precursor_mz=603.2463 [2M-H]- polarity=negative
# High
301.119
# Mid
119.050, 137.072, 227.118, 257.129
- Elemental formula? C16H18N2O4
- Assigned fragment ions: 301.119 C16H17N2O4-, 257.129 C15H17N2O2-, 227.118 C14H15N2O-, 137.072 C7H9N2O-, 119.050 C8H7O-
- Annotation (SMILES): COc1ccc(CNC(=O)C2(C#N)CCCC2)cc1C(=O)O
- Best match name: 5-{[(1-cyanocyclopentyl)formamido]methyl}-2-methoxybenzoic acid
- Instrument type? Bruker timsTOF Pro 2
- Energy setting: 20/40/60 eV combined
- Collision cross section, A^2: 235.5
